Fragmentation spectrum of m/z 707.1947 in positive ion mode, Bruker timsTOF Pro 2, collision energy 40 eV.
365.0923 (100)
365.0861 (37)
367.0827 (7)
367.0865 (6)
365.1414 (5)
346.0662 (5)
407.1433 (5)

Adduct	[2M+Na]+
Formula	C16H17F3N2OS
Precursor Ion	C32H34F6N4NaO2S2+
